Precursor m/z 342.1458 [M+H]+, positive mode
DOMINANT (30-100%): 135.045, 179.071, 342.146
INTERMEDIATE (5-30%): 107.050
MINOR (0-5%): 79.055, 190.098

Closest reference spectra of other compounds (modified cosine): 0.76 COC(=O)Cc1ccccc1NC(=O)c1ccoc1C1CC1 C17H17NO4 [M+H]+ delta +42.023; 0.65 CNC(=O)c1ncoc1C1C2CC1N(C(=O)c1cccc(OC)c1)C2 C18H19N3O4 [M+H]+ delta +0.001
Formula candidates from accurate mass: C10H21ClFN7O3 (+2.0 ppm), C18H19N3O4 (+2.8 ppm), C13H28ClN3OS2 (+6.7 ppm), C13H17F2N7O2 (-7.8 ppm), C14H21FN5O2P (-9.3 ppm); 55 CHNOPSFCl formulas within 10 ppm
Proposed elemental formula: C18H19N3O4
Elemental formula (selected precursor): C18H20N3O4+
Interpreted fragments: 190.098 C10H12N3O+, 135.045 C8H7O2+, 107.050 C7H7O+
Annotation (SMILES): Cc1occc1-c1cc(NC(=O)c2ccoc2C2CC2)n(CCO)n1
Which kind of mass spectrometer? Bruker timsTOF Pro 2
CE: 20 eV
CCS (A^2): 181.9
